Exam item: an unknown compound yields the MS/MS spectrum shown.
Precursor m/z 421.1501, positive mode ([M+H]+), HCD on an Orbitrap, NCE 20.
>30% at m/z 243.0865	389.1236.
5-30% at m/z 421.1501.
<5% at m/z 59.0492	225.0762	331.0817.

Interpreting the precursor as [M+H]+ gives M = 421.1501 - 1.0073, i.e. 420.1428 Da.
96 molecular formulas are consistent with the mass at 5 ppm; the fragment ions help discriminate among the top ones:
C14H24N6O7S +0.3 ppm, 100%
C17H21ClN8O3 +0.7 ppm, 100%
C16H21N8O4P +1.2 ppm, 100%
C17H20F4N4O4 +1.8 ppm, 100%
C21H24O9 +1.9 ppm, 100%
Result: C21H24O9 (+1.9 ppm, RDBE 10). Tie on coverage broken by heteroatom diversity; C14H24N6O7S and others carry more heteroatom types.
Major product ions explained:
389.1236 C20H21O8+, loss of methanol (CH4O)
225.0762 C11H13O5+, loss of C10H12O4
59.0492 C3H7O+, loss of C18H18O8
Substructure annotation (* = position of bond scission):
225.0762 *C(=O)c1coc(CC(C)OC)c(OC)c1=O
59.0492 *C(C)OC
Which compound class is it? Carbonyl compounds
Formula C21H24O9 - structure c1(C(=O)OC)cc(OC)cc(OC)c1C(=O)c1coc(CC(C)OC)c(OC)c1=O.
